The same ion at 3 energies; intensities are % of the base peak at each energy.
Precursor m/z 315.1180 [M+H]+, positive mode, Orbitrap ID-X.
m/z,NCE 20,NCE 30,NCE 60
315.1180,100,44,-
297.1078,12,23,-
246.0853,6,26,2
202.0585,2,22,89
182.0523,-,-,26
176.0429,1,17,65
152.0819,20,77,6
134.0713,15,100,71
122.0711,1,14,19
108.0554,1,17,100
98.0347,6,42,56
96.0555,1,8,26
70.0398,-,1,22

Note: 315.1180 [C12H14F3N6O+] is the top peak at low CE, replaced by 108.0554 [C5H6N3+] once the energy is high.
Q: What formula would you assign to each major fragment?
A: 297.1078 C12H12F3N6+; 246.0853 C10H11F3N3O+; 202.0585 C8H7F3N3+; 182.0523 C8H6F2N3+; 176.0429 C6H5F3N3+; 152.0819 C7H10N3O+; 134.0713 C7H8N3+; 122.0711 C6H8N3+
Q: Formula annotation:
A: C12H13F3N6O
Q: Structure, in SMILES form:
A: FC(F)(F)c1ccnc(NCC2CCC(c3ncn[nH]3)O2)n1
